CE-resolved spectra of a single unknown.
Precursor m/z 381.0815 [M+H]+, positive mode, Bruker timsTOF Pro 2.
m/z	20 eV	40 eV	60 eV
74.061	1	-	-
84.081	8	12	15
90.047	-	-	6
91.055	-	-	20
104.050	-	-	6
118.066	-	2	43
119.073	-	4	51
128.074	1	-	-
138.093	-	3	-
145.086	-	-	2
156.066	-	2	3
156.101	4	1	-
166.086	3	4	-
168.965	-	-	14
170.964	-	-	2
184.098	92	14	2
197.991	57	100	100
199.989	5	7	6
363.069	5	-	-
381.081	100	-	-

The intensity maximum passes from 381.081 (C17H22BrN2O3+) at low energy to 197.991 (C8H9BrN+) at high energy.
- Which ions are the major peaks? 197.991 C8H9BrN+; 184.098 C9H14NO3+; 168.965 C7H6Br+; 119.073 C8H9N+; 118.066 C8H8N+; 91.055 C7H7+; 84.081 C5H10N+
- From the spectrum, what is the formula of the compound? C17H21BrN2O3
- What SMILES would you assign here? Cc1cc(N2CC(C(=O)N3CCC(C)(O)C3)CC2=O)ccc1Br
